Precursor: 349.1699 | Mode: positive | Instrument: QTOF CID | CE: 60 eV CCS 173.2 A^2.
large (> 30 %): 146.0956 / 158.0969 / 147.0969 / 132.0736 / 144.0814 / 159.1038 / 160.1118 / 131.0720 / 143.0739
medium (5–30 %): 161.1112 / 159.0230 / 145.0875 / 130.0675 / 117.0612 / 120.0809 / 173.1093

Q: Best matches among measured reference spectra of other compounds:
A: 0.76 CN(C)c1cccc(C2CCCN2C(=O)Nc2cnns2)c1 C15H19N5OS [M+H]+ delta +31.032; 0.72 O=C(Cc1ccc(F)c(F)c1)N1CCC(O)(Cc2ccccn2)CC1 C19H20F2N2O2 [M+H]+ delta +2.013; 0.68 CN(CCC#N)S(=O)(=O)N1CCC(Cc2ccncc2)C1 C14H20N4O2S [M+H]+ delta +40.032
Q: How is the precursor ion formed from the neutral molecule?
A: [M+H]+
Q: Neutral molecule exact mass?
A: 348.1620
Q: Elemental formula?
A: C17H24N4O2S
Q: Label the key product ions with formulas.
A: 158.0969 C11H12N+, 146.0956 C10H12N+, 144.0814 C10H10N+
Q: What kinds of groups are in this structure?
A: aniline nitrogen, sulfonamide, benzene ring, pyrrolidine, pyrazole
Q: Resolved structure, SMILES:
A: Cc1cnn(C)c1S(=O)(=O)N1CCCC1c1cccc(N(C)C)c1
